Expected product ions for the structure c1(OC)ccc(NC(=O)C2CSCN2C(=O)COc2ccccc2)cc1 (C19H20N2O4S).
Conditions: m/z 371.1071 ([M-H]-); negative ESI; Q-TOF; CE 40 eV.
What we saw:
93.0351 100
191.0827 80
176.0594 42
107.0380 20
208.0437 19
193.0204 17
231.0775 14
84.9759 13
Collision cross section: 191.1
